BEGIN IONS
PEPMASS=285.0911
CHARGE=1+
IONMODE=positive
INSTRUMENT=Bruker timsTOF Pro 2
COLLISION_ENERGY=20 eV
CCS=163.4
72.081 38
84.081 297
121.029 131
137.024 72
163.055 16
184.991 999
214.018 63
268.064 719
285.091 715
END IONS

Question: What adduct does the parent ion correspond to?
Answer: [M+H]+
Question: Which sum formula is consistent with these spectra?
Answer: C12H16N2O4S
Question: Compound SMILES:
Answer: CC1C(N)CCN1S(=O)(=O)c1ccc2c(c1)OCO2
